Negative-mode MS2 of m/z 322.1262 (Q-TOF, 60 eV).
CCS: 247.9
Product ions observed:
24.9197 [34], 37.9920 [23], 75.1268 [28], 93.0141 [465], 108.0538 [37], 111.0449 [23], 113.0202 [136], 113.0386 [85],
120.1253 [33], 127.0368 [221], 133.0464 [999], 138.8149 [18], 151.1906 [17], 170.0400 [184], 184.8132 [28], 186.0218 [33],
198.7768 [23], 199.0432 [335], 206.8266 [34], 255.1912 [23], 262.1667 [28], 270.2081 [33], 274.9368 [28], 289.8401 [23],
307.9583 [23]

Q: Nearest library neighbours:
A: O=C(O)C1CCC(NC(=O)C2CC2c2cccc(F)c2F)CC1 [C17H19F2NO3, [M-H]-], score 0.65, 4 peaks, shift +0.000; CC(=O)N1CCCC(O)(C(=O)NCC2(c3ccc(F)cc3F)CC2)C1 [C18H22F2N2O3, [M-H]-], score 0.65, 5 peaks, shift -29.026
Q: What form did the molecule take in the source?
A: [M-H]-
Q: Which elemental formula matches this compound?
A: C17H19F2NO3
Q: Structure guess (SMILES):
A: CC(CN(C(=O)C1CC1c1cccc(F)c1F)C1CC1)C(=O)O
Q: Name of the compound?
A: 3-{N-cyclopropyl-1-[2-(2,3-difluorophenyl)cyclopropyl]formamido}-2-methylpropanoic acid
